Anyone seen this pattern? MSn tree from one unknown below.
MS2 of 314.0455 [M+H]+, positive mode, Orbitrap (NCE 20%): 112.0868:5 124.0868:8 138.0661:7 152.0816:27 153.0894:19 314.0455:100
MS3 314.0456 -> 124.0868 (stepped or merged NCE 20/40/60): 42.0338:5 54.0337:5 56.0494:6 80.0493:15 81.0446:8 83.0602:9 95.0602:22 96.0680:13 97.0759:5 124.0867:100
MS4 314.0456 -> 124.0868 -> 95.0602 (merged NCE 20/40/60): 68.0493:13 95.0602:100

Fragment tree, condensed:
C13H14Cl2N3O2+ -(C7H4Cl2O2)-> C6H10N3+ -(CH3N)-> C5H7N2+
Question: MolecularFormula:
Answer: C13H13Cl2N3O2
Question: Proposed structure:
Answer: Cc1cc(NC(=O)COc2ccc(Cl)cc2Cl)n(C)n1
